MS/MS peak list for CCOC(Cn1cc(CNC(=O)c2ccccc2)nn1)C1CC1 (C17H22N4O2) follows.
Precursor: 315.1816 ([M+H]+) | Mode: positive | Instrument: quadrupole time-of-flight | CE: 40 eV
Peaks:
105.034 100 C7H5O+
77.039 35 C6H5+
99.081 6 C6H11O+
71.050 3 C4H7O+
67.055 3 C5H7+
91.055 3
130.065 2
CCS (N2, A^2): 181.2
